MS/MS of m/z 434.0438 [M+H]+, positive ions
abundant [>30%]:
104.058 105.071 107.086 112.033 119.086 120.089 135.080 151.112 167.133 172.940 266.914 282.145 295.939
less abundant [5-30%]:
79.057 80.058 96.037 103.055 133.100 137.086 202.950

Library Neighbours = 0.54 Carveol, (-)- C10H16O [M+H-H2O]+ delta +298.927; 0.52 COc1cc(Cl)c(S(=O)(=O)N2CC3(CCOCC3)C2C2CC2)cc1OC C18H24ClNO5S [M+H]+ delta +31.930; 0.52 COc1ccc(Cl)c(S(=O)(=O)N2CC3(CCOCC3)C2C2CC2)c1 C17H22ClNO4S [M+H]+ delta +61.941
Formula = C17H21BrFNO4S
Precursor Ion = C17H22BrFNO4S+
Groups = methoxy; sulfonamide; benzene ring; aryl fluoride; aryl bromide
Smiles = COc1cc(Br)c(F)cc1S(=O)(=O)N1CC2(CCOCC2)C1C1CC1
Instrument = Bruker timsTOF Pro 2
Collision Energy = stepped 20/40/60 eV
Ccs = 206.2
